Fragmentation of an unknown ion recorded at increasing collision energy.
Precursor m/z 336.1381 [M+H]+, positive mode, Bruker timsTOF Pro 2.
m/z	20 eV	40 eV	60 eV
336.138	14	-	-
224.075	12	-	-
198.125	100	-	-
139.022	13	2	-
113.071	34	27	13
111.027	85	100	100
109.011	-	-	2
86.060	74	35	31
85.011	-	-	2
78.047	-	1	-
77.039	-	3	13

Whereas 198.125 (C9H16N3O2+) is the most intense fragment under gentle conditions, 111.027 (C6H7S+) prevails under harsh ones.
Which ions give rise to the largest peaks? 224.075 C11H14NO2S+; 198.125 C9H16N3O2+; 139.022 C7H7OS+; 113.071 C5H9N2O+; 111.027 C6H7S+; 86.060 C4H8NO+. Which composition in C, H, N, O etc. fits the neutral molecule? C16H21N3O3S. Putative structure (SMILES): CC(C)c1nnc(C2COCCN2C(=O)C(C)c2cccs2)o1. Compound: 1-{3-[5-(propan-2-yl)-1,3,4-oxadiazol-2-yl]morpholin-4-yl}-2-(thiophen-2-yl)propan-1-one.
